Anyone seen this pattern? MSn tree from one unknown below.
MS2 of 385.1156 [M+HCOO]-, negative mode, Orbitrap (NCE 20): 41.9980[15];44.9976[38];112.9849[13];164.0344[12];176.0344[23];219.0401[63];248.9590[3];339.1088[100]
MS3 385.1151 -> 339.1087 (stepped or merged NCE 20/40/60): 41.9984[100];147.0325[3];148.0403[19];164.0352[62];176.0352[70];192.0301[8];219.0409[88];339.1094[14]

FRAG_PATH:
C18H17N4O6- -(CH2O2)-> C17H15N4O4-
Q: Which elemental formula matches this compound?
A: C17H16N4O4
Q: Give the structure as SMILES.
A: CCn1cccc1-c1noc(CNC(=O)c2ccc3c(c2)OCO3)n1
